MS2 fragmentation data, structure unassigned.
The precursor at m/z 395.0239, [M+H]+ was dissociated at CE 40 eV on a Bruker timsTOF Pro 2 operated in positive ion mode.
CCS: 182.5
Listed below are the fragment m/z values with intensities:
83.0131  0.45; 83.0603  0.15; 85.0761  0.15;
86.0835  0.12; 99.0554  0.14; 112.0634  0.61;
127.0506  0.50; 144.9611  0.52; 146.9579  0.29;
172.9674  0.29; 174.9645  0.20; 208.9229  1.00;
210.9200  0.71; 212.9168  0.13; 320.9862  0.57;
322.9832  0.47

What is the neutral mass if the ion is [M+H]+? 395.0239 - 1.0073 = 394.0166 Da.
Candidates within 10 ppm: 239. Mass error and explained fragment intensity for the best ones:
C11H17Cl2FN2O6S -0.6 ppm, 83%
C11H15N4O6PS2 -1.1 ppm, 83%
C9H11Cl2F3N6O4 -1.2 ppm, 83%
C9H13ClF2N4O7S +1.2 ppm, 83%
C14H16Cl2N2O5S +2.3 ppm, 89%
Formula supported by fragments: C14H16Cl2N2O5S, +2.3 ppm, RDBE 7.
Fragment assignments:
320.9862 C11H11Cl2N2O3S+, loss of C3H6O2 (methyl acetate or propionic acid)
208.9229 C6H3Cl2O2S+, loss of C8H14N2O3
144.9611 C6H3Cl2+, loss of C8H14N2O5S
127.0506 C5H7N2O2+, loss of C9H10Cl2O3S
112.0634 C5H8N2O+, loss of C9H9Cl2O4S
Formula C14H16Cl2N2O5S - structure CC(C(=O)O)C(=O)N1CCN(S(=O)(=O)c2cc(Cl)ccc2Cl)CC1.
The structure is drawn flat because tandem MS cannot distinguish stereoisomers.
